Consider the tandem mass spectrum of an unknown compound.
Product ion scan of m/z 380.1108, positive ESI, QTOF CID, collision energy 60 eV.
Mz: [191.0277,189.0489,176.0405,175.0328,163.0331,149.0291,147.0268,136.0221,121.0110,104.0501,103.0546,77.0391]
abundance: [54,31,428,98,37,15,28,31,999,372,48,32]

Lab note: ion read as [M+H]+, so M = 380.1108 - 1.0073 = 379.1035 Da.
Q: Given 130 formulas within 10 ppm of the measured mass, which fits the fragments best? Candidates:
C12H16F3N7O2S -0.8 ppm, 100%
C15H26NO4PS2 -1.5 ppm, 100%
C15H18N5O5P -2.7 ppm, 100%
C17H21N3O3S2 +2.9 ppm, 100%
Fragment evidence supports C17H21N3O3S2 and C15H18N5O5P equally; accepted formula C17H21N3O3S2 at +2.9 ppm with RDBE 9.
Explained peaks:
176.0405 C9H8N2S+, loss of C8H14NO3S
175.0328 C9H7N2S+, loss of C8H15NO3S
163.0331 C8H7N2S+, loss of C9H15NO3S
77.0391 C6H5+, loss of C11H17N3O3S2; phenyl
Suggested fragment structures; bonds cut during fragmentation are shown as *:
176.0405 *Cc1nnc(-c2ccccc2)s1
175.0328 *Cc1nnc(-c2ccccc2)s1
163.0331 *c1nnc(-c2ccccc2)s1
77.0391 *c1ccccc1
Final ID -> O=C(CS(=O)(=O)Cc1nnc(-c2ccccc2)s1)NC1CCCCC1 | C17H21N3O3S2
